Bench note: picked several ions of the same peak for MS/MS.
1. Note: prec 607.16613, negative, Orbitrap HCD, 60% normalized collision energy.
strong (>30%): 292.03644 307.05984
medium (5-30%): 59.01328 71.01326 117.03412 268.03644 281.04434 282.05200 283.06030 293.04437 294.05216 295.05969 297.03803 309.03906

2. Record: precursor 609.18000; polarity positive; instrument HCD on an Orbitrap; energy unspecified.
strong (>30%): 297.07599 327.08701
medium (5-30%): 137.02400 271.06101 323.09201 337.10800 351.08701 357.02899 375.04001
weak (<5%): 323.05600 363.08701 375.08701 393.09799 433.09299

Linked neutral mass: 608.1734 from 607.16613 as [M-H]-; 608.1727 from 609.18000 as [M+H]+
Formula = C28H32O15
Fragments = from the [M+H]+ precursor, 351.08701 C20H15O6+; 327.08701 C18H15O6+; 323.09201 C19H15O5+; 297.07599 C17H13O5+; 271.06101 C15H11O5+
Class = Phenylpropanoids and polyketides > Flavonoids > Flavonoid glycosides
Np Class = Shikimates and Phenylpropanoids; Flavonoids
Smiles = COc1cc2oc(-c3ccc(O)cc3)cc(=O)c2c(O)c1C1OC(CO)C(O)C(O)C1OC1OC(CO)C(O)C(O)C1O
Name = Spinosin
